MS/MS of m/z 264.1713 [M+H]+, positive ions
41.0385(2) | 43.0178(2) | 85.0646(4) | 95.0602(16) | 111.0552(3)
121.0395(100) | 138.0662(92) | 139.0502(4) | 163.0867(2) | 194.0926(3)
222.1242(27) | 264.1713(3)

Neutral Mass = 263.1634
Formula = C14H21N3O2
Fragments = 222.1242 C11H16N3O2+, 138.0662 C6H8N3O+, 121.0395 C6H5N2O+, 95.0602 C5H7N2+, 85.0646 C5H9O+
Groups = amide, pyridine
Smiles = CC(C)Nc1ccc(C(=O)NC2(C)CCOC2)cn1
Instrument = Orbitrap ID-X
Collision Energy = NCE 45%
